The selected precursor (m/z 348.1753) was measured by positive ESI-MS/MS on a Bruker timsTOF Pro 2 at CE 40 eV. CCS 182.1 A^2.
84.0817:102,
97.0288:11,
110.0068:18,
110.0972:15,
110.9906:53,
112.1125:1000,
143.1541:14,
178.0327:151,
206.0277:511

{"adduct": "[M+H]+", "formula": "C18H25N3O2S", "fragments": "206.0277 C10H8NO2S+, 178.0327 C9H8NOS+, 112.1125 C7H14N+", "smiles": "CN(C(=O)Cc1nc(-c2ccsc2)oc1C)C1CCN(CC)CC1"}
